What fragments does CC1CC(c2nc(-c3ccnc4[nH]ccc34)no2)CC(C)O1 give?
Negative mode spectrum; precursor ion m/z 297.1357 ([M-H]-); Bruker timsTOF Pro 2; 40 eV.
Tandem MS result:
# Tall (above 30% of base peak)
156.043,181.098 [C9H13N2O2-]
# Medium (5-30%)
157.051 [C8H5N4-]
CCS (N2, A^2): 182.1
